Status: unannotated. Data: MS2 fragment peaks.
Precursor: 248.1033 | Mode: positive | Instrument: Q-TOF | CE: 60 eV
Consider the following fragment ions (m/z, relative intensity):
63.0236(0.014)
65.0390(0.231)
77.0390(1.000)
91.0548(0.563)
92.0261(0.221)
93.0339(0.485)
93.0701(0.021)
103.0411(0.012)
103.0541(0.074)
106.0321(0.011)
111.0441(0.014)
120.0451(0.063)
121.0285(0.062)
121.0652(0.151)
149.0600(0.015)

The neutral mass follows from [M+H]+ as 248.1033 - 1.0073 = 247.0960 Da.
Of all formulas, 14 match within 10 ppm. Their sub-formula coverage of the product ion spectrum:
C12H13N3O3 +1.3 ppm, 100%
C10H15F2N3S +2.2 ppm, 95%
C7H14ClN7O +4.8 ppm, 95%
C10H10FN7 -8.7 ppm, 94%
m/z 120.0451: C7H6NO+ (C12H13N3O3); unassigned (C10H15F2N3S).
Formula C12H13N3O3 matches the most product ion signal (+1.3 ppm, 8 rings plus double bonds).
Interpreting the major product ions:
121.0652 C8H9O+, loss of C4H5N3O2
121.0285 C7H5O2+, loss of C5H9N3O
120.0451 C7H6NO+, loss of C5H8N2O2
103.0541 C8H7+, loss of C4H7N3O3
93.0339 C6H5O+, loss of C6H9N3O2
91.0548 C7H7+, loss of C5H7N3O3
77.0390 C6H5+, loss of C6H9N3O3; phenyl
65.0390 C5H5+, loss of C7H9N3O3
Interpreted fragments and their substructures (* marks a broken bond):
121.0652 *c1cccc(OCC)c1
121.0285 *Oc1cccc(C(*)=O)c1
120.0451 *NC(=O)c1cccc(*)c1
93.0339 *Oc1cccc(*)c1
The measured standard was 3-ethoxy-N-(4-methyl-1,2,5-oxadiazol-3-yl)benzamide (C12H13N3O3), SMILES CCOc1cccc(C(=O)Nc2nonc2C)c1.
